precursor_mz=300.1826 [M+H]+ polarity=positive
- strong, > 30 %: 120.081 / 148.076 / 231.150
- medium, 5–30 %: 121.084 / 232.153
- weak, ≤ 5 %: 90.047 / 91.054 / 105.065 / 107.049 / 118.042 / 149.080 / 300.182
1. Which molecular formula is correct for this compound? C16H21N5O
2. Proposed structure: CNC(=O)c1ccc(CN2CCCCC2c2nc[nH]n2)cc1
3. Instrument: Bruker timsTOF Pro 2
4. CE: 20/40/60 eV combined
5. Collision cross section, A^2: 176.4
